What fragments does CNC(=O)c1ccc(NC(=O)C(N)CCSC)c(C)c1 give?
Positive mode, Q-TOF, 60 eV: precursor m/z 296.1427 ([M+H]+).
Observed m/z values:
77.040	20	C6H5+
79.055	21
91.055	28	C7H7+
93.058	52
104.051	4	C7H6N+
106.066	67	C7H8N+
108.082	36	C7H10N+
117.059	3	C8H7N+
118.066	8	C8H8N+
134.061	100	C8H8NO+
146.060	5	C9H8NO+
160.040	5	C9H6NO2+
